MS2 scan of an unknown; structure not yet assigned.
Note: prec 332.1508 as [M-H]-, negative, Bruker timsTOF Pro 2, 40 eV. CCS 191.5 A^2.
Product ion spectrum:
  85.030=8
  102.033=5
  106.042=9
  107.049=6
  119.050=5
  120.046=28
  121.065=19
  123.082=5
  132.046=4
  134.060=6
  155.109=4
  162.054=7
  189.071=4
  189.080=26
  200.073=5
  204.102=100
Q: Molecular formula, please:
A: C18H23NO5
Q: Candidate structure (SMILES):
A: C1CCC(CN(Cc2cccc(OC)c2)C(=O)C2CC2C(=O)O)O1
Q: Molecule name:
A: 2-{[(3-methoxyphenyl)methyl][(oxolan-2-yl)methyl]carbamoyl}cyclopropane-1-carboxylic acid
